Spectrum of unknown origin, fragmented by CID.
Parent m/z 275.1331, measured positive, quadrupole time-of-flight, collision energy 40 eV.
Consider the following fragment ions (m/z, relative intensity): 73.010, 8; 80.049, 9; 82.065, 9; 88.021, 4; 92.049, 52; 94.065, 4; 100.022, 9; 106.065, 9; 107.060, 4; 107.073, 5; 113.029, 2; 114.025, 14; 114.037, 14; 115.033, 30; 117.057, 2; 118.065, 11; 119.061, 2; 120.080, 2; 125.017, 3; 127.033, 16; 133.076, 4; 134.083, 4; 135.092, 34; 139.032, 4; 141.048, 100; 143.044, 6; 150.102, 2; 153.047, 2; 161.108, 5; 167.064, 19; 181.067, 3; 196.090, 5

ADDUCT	[M+H]+
FORMULA	C14H18N4S
SMILES	Cc1csc(N2CCN(Cc3ccccn3)CC2)n1
